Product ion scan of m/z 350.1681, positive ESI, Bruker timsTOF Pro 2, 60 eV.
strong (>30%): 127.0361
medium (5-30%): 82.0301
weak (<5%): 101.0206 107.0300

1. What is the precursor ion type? [M+H]+
2. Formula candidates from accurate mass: C18H21F2N3O2 (+1.8 ppm), C16H26F2NO3P (-2.9 ppm), C18H24FN3OS (-4.5 ppm); 53 CHNOPSFCl formulas within 10 ppm
3. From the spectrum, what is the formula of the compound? C18H21F2N3O2
4. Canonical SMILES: c1(C(=O)NC2CCCN(Cc3c(F)cccc3F)C2)c(C)noc1C
